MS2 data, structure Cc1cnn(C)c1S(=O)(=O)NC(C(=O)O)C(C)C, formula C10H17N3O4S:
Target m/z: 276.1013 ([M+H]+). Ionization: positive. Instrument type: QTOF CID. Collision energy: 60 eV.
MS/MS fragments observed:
BIG PEAKS, > 30 %: 95.061 [C5H7N2+], 97.077 [C5H9N2+]
MID-SIZE PEAKS, 5–30 %: 81.045 [C4H5N2+], 96.069 [C5H8N2+]
SMALL PEAKS, ≤ 5 %: 68.050 [C4H6N+], 80.038 [C4H4N2+], 82.053 [C4H6N2+], 84.045 [C4H6NO+], 123.092
Collision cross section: 157.2
